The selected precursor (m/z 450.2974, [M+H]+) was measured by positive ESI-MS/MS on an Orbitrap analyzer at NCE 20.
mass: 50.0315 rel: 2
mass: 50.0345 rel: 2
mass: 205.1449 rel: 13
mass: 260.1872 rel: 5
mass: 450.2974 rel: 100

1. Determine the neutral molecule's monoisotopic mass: 449.2903
2. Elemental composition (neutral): C25H35N7O
3. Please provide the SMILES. Cc1cc(N2CCCC2)nc(N2CCN(CC(=O)N3CCN(c4ccccc4)CC3)CC2)n1
4. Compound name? 2-{4-[4-methyl-6-(pyrrolidin-1-yl)pyrimidin-2-yl]piperazin-1-yl}-1-(4-phenylpiperazin-1-yl)ethan-1-one
